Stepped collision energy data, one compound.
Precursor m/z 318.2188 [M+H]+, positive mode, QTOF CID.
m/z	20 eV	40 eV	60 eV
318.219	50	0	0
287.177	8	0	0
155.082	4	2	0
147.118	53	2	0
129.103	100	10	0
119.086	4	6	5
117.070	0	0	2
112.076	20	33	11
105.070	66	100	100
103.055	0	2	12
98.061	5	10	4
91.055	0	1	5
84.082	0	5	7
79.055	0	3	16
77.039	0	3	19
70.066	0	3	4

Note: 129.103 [C6H13N2O+] is the top peak at low CE, replaced by 105.070 [C8H9+] once the energy is high.
Q: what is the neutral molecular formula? C18H27N3O2. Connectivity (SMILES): CC(C)Cc1ccccc1CNC(=O)NC1CCC(=O)N(C)C1.
